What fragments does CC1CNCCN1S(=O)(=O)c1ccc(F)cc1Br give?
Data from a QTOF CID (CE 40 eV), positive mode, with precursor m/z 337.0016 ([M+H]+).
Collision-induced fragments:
85.077:100 C4H9N2+ | 99.093:7 C5H11N2+ | 100.100:2 C5H12N2+ | 172.940:9 C6H3BrF+ | 188.936:11 | 200.947:6 | 236.902:15 C6H3BrFO2S+ | 279.945:2 C8H8BrFNO2S+
CCS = 160.3
